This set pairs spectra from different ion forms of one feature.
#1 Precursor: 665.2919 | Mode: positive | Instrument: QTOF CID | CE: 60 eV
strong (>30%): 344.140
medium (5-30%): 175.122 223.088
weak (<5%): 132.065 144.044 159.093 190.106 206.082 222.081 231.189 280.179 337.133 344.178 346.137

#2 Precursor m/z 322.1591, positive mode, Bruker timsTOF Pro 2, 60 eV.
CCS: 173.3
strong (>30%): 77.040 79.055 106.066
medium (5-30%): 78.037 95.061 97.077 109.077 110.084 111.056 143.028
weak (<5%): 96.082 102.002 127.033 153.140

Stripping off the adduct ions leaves 321.1513 from 665.2919 as [2M+Na]+, 321.1518 from 322.1591 as [M+H]+.
{"formula": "C16H23N3O2S", "fragments": "from the [M+H]+ precursor, 143.028 C5H7N2OS+, 106.066 C7H8N+, 97.077 C5H9N2+, 95.061 C5H7N2+, 77.040 C6H5+", "name": "2-{[(1-butyl-4,5-dimethyl-1H-imidazol-2-yl)sulfonyl]methyl}-3-methylpyridine", "smiles": "CCCCn1c(S(=O)(=O)Cc2ncccc2C)nc(C)c1C"}
